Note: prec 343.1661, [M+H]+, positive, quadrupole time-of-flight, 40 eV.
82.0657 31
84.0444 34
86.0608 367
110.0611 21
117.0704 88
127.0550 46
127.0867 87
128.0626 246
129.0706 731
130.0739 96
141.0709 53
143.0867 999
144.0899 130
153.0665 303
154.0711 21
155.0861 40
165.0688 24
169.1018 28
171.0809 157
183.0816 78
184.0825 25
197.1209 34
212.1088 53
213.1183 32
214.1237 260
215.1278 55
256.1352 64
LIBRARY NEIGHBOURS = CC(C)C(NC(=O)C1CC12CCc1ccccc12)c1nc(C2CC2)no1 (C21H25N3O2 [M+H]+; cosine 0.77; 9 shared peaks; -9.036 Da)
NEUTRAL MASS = 342.1580
CANDIDATE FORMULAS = C20H18N6 (-1.4 ppm), C16H29ClF2OS (-2.2 ppm), C19H22N2O4 (+2.5 ppm), C15H28ClFO5 (-6.2 ppm), C13H27ClN2O6 (+8.9 ppm); 56 CHNOPSFCl formulas within 10 ppm
FORMULA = C19H22N2O4
SMILES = Cc1noc(C)c1N(C)C(=O)CC1(C(=O)O)CCCc2ccccc21
